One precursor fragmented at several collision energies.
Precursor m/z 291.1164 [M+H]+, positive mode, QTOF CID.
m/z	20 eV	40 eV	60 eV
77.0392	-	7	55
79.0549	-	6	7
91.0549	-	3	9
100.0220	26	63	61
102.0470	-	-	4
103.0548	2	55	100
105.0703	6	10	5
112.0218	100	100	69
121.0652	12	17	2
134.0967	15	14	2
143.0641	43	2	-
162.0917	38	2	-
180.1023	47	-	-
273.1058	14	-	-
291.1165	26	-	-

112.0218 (C5H6NS+) dominates at low energy and 103.0548 (C8H7+) at high energy.
Q: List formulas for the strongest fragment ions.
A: 273.1058 C15H17N2OS+; 180.1023 C10H14NO2+; 162.0917 C10H12NO+; 143.0641 C6H11N2S+; 134.0967 C9H12N+; 121.0652 C8H9O+; 112.0218 C5H6NS+; 105.0703 C8H9+
Q: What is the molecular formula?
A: C15H18N2O2S
Q: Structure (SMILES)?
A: CN(CCc1nccs1)C(=O)C(CO)c1ccccc1
